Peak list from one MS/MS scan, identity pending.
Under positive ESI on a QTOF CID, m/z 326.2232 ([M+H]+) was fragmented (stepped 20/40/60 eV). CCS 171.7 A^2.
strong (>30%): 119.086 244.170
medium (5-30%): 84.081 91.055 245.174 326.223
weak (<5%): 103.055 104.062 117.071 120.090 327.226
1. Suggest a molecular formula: C20H27N3O
2. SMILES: CCc1ccc(CCC(=O)N2CCCC2Cn2ccnc2C)cc1
